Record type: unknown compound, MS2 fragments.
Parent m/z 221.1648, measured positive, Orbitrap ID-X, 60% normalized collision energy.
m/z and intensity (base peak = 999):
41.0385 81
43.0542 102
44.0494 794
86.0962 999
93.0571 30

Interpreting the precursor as [M+H]+ gives M = 221.1648 - 1.0073, i.e. 220.1575 Da.
At 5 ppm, C13H20N2O stands as the lone formula (error -0.2 ppm, RDBE 5).
Working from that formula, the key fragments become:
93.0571 C6H7N+, loss of C7H14NO
86.0962 C5H12N+, loss of C8H9NO
44.0494 C2H6N+, loss of C11H15NO
43.0542 C3H7+, loss of C10H14N2O
41.0385 C3H5+, loss of C10H16N2O
Fragmentation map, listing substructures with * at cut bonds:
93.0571 *Nc1ccccc1*
86.0962 *C(C)NCCC
Annotated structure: prilocaine (C13H20N2O), CCCNC(C)C(=O)Nc1ccccc1C
